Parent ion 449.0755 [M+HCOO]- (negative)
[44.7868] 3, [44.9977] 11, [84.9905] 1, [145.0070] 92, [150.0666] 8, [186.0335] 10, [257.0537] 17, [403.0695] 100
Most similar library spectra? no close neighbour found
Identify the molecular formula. C15H15F3N4O4S
Which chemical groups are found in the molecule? lactam; sulfonamide; benzene ring; imidazole; trifluoromethyl
Deduced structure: Cn1cnc(S(=O)(=O)NC2CCN(c3cccc(OC(F)(F)F)c3)C2=O)c1
MS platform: Orbitrap ID-X
Which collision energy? 20% (normalized)
